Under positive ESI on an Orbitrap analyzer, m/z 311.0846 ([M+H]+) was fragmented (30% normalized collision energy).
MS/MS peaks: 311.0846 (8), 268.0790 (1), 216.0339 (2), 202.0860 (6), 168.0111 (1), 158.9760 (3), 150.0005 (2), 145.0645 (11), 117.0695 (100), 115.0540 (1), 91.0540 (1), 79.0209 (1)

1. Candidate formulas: C17H14N2O2S (-0.9 ppm), C10H14N8S2 (-3.1 ppm), C14H15FN2O3S (-4.6 ppm); 33 CHNOPSFCl formulas within 5 ppm
2. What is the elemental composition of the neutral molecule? C17H14N2O2S
3. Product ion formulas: 145.0645 C10H9O+; 117.0695 C9H9+
4. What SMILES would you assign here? c1cscc1-c1cc(NC(=O)C2(c3ccccc3)CC2)on1
5. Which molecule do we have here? 1-PHENYL-N-[3-(THIOPHEN-3-YL)-1,2-OXAZOL-5-YL]CYCLOPROPANE-1-CARBOXAMIDE
